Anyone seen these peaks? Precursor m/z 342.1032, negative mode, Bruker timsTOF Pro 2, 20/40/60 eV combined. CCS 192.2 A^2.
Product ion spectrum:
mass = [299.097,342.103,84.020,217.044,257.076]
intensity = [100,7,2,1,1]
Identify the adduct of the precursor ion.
[M-H]-
Neutral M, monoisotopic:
343.1103
Can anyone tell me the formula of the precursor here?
C16H16N5O2S-
Give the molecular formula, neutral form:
C16H17N5O2S
Calc. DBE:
11
Which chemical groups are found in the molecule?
amide, benzene ring, thiazole
Please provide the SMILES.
Cc1nc(-c2ccc(C(=O)NCCCn3cn[nH]c3=O)cc2)cs1
